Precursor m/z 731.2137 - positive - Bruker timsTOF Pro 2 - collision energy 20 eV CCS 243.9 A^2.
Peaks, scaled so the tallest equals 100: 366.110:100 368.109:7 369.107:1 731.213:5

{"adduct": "[2M+H]+", "neutral_mass": "365.1021", "formula": "C14H18F3N3O3S"}
